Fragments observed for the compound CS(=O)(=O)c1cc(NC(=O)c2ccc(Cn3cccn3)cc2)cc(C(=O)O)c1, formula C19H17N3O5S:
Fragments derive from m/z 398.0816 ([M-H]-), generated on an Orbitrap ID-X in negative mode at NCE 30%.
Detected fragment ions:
HIGH [30-100%]: [354.0917 [C18H16N3O3S-]]
MID [5-30%]: [157.0764 [C10H9N2-] / 170.0274 [C7H8NO2S-] / 196.0067 [C8H6NO3S-] / 275.1062 / 398.0819 [C19H16N3O5S-]]
LOW [0-5%]: [41.9980 [CNO-] / 78.9854 [CH3O2S-] / 132.0449 [C8H6NO-] / 286.0545 [C15H12NO3S-] / 307.0959 / 327.0808]
